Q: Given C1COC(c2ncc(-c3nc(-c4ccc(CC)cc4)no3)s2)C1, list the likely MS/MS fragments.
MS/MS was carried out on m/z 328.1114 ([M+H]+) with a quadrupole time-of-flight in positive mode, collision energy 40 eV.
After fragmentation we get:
124.022 285 C6H6NS+
136.022 798 C7H6NS+
137.030 999 C7H7NS+
138.002 247 C6H4NOS+
152.017 153 C7H6NOS+
155.040 144 C7H9NOS+
173.072 434 C10H9N2O+
188.053 245
231.060 264
258.070 148 C13H12N3OS+
267.094 239
280.055 153 C15H10N3OS+
295.079 341 C16H13N3OS+
298.103 218 C16H16N3OS+
308.087 167
310.102 286 C17H16N3OS+
